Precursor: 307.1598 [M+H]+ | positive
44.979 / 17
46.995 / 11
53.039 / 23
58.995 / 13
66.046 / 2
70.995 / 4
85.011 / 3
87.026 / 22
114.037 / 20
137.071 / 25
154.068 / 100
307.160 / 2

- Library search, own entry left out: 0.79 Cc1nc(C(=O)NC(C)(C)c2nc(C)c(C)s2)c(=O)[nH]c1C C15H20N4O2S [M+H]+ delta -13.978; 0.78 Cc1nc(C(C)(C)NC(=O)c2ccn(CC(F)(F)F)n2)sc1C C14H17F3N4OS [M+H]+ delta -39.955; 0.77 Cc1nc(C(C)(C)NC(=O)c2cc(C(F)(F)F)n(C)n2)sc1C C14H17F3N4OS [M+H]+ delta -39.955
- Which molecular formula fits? C15H22N4OS
- Rings/DBs: 7
- Connectivity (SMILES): Cc1nc(C(C)(C)NC(=O)c2c(C)nn(C)c2C)sc1C
- Instrument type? Orbitrap ID-X, MSn scans merged into one pseudo-MS2
- Energy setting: stepped or merged NCE 15/20/40/60
